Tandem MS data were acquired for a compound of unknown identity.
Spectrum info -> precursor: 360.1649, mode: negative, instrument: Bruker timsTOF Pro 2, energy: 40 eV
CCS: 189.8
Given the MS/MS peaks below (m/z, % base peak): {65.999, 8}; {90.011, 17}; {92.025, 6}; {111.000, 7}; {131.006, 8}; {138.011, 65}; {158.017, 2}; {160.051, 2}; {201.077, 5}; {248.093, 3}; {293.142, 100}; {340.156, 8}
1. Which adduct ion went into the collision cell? [M-H]-
2. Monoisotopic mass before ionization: 361.1714
3. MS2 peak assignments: 293.142 C17H17N4O-, 138.011 C5HFN3O-, 65.999 C3NO-
4. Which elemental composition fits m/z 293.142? C17H17N4O-
5. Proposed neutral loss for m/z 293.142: CH3F2N
6. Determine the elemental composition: C18H21F2N5O
7. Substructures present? tertiary amine, urea, benzene ring, pyrrolidine, pyrazole
8. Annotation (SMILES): O=C(Nc1cnn(C(F)F)c1)N1CC2CN(Cc3ccccc3)CC2C1
